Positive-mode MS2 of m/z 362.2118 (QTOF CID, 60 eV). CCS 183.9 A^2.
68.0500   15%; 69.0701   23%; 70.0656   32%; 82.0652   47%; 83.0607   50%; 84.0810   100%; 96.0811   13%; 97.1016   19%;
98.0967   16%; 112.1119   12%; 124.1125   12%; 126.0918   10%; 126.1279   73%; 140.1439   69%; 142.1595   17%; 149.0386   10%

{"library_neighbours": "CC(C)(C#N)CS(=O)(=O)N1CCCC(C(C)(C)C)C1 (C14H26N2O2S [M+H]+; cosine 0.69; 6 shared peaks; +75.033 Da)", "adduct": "[M+H]+", "neutral_mass": "361.2035", "formula": "C16H31N3O4S", "smiles": "CCOC(=O)N1CCN(S(=O)(=O)N2CCC(C(C)(C)C)CC2)CC1"}
